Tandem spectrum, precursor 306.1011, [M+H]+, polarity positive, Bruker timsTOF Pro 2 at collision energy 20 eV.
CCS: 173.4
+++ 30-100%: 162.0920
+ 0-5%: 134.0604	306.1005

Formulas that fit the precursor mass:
C8H16ClN9S (+0.1 ppm), C15H16ClN3O2 (+2.4 ppm), C7H20ClN5O4S (+4.5 ppm); 49 CHNOPSFCl formulas within 10 ppm
What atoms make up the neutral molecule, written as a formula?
C15H16ClN3O2
What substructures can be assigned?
amide; pyridine; aryl chloride
Write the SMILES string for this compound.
O=C(NC1CCCOC1c1ccncc1)c1cc(Cl)c[nH]1
